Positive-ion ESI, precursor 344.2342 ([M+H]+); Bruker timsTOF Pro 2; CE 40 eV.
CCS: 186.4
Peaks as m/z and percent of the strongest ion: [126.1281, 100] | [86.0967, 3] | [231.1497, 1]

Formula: C20H29N3O2
Groups: amide, lactam, tertiary amine, benzene ring, piperidine
Smiles: CC(C)(C(=O)Nc1cccc(C2CCCC(=O)N2)c1)N1CCCCC1
